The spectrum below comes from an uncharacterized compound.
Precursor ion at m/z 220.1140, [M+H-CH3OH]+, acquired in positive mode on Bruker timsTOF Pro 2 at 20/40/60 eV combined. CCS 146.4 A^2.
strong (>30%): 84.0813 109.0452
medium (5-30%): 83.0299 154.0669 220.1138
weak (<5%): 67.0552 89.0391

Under [M+H-CH3OH]+, neutral M equals 220.1140 + 31.0189 = 251.1329 Da.
7 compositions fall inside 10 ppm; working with C14H18FNO2 (+3.1 ppm; RDBE 6).
MS2 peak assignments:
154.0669 C8H9FNO+, loss of C5H6
109.0452 C7H6F+, loss of C6H9NO; fluorobenzyl
84.0813 C5H10N+, loss of C8H5FO
Fragmentation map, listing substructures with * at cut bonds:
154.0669 *NC(=O)Cc1cccc(F)c1
109.0452 *Cc1cccc(F)c1
84.0813 *CC1CCC1N*
What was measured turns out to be O(C)CC1CCC1NC(=O)Cc1cccc(F)c1, i.e. C14H18FNO2.
